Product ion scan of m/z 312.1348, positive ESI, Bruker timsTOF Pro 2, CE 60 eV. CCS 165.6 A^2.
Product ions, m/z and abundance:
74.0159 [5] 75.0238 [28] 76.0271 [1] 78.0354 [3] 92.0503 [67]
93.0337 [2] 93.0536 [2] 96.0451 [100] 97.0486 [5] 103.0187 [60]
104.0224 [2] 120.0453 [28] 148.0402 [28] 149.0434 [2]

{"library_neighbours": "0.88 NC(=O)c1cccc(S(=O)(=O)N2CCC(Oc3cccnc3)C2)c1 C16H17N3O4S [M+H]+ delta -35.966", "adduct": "[M+H]+", "neutral_mass": "311.1270", "candidate_formulas": "C17H17N3O3 (+1.7 ppm), C15H14FN7 (-6.3 ppm), C12H23FNO5P (-7.3 ppm), C10H22FN5OS2 (+8.2 ppm); 37 CHNOPSFCl formulas within 10 ppm", "formula": "C17H17N3O3", "precursor_ion": "C17H18N3O3+", "fragments": "148.0402 C8H6NO2+; 120.0453 C7H6NO+; 103.0187 C7H3O+; 96.0451 C5H6NO+; 92.0503 C6H6N+; 75.0238 C6H3+; 74.0159 C6H2+", "smiles": "NC(=O)c1cccc(C(=O)N2CCC(Oc3ccncc3)C2)c1", "name": "3-[(3R)-3-(pyridin-4-yloxy)pyrrolidine-1-carbonyl]benzamide"}
